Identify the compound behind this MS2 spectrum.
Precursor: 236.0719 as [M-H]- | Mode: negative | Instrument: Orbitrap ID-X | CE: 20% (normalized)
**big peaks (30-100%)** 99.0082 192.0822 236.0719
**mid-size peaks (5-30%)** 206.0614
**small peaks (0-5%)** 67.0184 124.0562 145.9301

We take [M-H]-, so the intact neutral weighs 236.0719 + 1.0073 = 237.0792 Da.
The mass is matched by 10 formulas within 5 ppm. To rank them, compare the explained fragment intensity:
C12H12FNO3 -4.0 ppm, 99%
C7H15N3O4S +3.6 ppm, 47%
C10H14F3NS -3.1 ppm, 46%
Fragment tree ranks C12H12FNO3 first (-4.0 ppm, RDBE 7).
Fragment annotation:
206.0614 C11H9FNO2-, loss of formaldehyde (CH2O)
192.0822 C11H11FNO-, loss of carbon dioxide (CO2)
124.0562 C7H7FN-, loss of C5H4O3
99.0082 C4H3O3-, loss of C8H8FN
67.0184 C4H3O-, loss of C8H8FNO2
Hence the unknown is Cc1ccc(N2CC(C(=O)O)CC2=O)cc1F, corresponding to C12H12FNO3.
